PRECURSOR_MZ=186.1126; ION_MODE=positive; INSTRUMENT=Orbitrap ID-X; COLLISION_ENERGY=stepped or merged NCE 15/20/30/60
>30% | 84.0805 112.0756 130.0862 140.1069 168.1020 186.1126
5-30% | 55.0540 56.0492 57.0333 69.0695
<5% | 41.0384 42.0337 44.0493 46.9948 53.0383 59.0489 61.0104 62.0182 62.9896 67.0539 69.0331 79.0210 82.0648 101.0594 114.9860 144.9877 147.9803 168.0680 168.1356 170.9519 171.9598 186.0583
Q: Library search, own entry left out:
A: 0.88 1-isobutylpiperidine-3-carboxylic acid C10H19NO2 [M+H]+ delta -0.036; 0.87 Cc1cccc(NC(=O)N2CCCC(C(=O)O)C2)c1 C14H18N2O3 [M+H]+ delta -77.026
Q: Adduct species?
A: [M+H]+
Q: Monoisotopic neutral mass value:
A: 185.1052
Q: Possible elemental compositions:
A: C9H15NO3 (+0.7 ppm)
Q: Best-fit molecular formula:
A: C9H15NO3
Q: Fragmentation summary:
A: 168.1020 C9H14NO2+; 130.0862 C6H12NO2+; 84.0805 C5H10N+
Q: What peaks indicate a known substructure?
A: 84.0805 = tetrahydropyridinium (piperidine type)
Q: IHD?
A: 3
Q: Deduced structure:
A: CCC(=O)N1CCCC(C(=O)O)C1
